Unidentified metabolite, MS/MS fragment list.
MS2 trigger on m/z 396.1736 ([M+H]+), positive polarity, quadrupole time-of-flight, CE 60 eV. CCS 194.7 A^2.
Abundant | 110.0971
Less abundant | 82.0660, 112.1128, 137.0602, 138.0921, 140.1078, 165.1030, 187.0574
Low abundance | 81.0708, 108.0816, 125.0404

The [M+H]+ assignment implies a neutral mass of 396.1736 - 1.0073 = 395.1663 Da.
Of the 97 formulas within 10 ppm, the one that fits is C19H23F2N3O4 (+1.7 ppm, RDBE 9).
Fragment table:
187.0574 C9H9F2O2+, loss of C10H15N3O2
140.1078 C8H14NO+, loss of C11H10F2N2O3
137.0602 C8H9O2+, loss of C11H15F2N3O2
112.1128 C7H14N+, loss of C12H10F2N2O4
110.0971 C7H12N+, loss of C12H12F2N2O4
82.0660 C5H8N+, loss of C14H16F2N2O4
Assign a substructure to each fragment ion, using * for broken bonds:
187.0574 *Cc1ccc(OC)c(OC(F)F)c1
140.1078 *C1CN2CCCCC2CO1
137.0602 *Cc1ccc(OC)c(O*)c1
112.1128 *CC1CCCCN1C*
Verdict: 5-{[3-(difluoromethoxy)-4-methoxyphenyl]methyl}-3-{octahydropyrido[2,1-c][1,4]oxazin-3-yl}-1,2,4-oxadiazole, formula C19H23F2N3O4, SMILES COc1ccc(Cc2nc(C3CN4CCCCC4CO3)no2)cc1OC(F)F.
